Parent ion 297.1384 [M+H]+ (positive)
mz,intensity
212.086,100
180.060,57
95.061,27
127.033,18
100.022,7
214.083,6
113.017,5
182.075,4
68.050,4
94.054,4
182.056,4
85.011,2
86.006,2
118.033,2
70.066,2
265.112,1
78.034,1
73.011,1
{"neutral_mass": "296.1307", "candidate_formulas": "C13H20N4O2S (+1.4 ppm), C12H22ClFN2O3 (+2.8 ppm), C10H18F2N4O4 (+5.1 ppm), C20H21Cl (-6.9 ppm), C9H20N4O7 (-7.0 ppm); 27 CHNOPSFCl formulas within 10 ppm", "formula": "C13H20N4O2S", "fragments": "212.086 C9H14N3OS+; 182.075 C8H12N3S+; 180.060 C8H10N3S+; 127.033 C5H7N2S+; 113.017 C4H5N2S+; 95.061 C5H7N2+; 94.054 C5H6N2+; 68.050 C4H6N+", "smiles": "COCCc1nsc(N2CCCC2C(=O)NC2CC2)n1", "instrument": "Bruker timsTOF Pro 2", "collision_energy": "40 eV", "ccs": "165.4"}
